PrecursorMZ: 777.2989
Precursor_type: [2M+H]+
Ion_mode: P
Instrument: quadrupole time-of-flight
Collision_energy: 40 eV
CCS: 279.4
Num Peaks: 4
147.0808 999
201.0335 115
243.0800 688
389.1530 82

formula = C20H24N2O4S
smiles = CC(C)NS(=O)(=O)c1cccc(C(=O)NC2CCCc3c(O)cccc32)c1
name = N-(5-hydroxy-1,2,3,4-tetrahydronaphthalen-1-yl)-3-[(propan-2-yl)sulfamoyl]benzamide
